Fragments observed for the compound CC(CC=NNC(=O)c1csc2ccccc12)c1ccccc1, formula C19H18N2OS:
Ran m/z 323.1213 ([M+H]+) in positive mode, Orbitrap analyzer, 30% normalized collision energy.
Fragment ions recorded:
moz = { 91.0538, 109.0756, 119.0851, 177.0480, 323.1213 };
intensity = { 11, 4, 16, 100, 4 };
ann = ["C7H7+", "", "C9H11+", "C9H9N2S+", "C19H19N2OS+"]
